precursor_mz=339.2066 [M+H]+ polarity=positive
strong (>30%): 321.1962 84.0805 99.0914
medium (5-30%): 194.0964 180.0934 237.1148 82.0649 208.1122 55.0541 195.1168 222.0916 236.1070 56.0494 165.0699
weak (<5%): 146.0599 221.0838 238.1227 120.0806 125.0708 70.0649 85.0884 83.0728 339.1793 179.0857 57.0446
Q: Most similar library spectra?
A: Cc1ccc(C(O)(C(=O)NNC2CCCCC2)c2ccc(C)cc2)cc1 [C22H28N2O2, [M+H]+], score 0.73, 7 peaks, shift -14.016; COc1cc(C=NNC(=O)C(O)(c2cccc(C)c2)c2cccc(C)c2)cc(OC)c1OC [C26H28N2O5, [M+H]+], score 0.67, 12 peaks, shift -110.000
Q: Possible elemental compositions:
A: C21H26N2O2 (-0.3 ppm), C18H30ClF3 (+1.5 ppm), C14H26N8S (-2.3 ppm), C16H29F3N2S (-3.0 ppm); 13 CHNOPSFCl formulas within 5 ppm
Q: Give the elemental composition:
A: C21H26N2O2
Q: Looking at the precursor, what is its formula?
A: C21H27N2O2+
Q: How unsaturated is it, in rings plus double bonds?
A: 10
Q: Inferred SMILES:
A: Cc1cccc(C(O)(C(=O)NN2CCCCC2)c2cccc(C)c2)c1
Q: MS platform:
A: Orbitrap ID-X
Q: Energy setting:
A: NCE 15/20/60 merged
